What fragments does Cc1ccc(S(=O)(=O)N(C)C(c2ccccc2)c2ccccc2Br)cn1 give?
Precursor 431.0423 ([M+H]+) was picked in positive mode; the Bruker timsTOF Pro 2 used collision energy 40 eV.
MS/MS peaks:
TALL (above 30% of base peak) | 244.9965, 185.0388, 166.0784, 93.0578
MEDIUM (5-30%) | 274.0233, 165.0701, 158.0274, 122.0843, 121.0768
SHORT (below 5%) | 194.0974
Collision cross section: 186.3
